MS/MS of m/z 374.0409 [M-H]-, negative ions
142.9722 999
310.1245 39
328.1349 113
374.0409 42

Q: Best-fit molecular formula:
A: C19H15ClFNO2S
Q: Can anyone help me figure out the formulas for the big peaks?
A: 142.9722 C6H4ClS-
Q: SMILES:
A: c1cc(Sc2c3n(c4cc(F)ccc24)CCC3CC(=O)O)ccc1Cl
Q: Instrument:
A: Orbitrap ID-X
Q: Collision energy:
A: 20% (normalized)
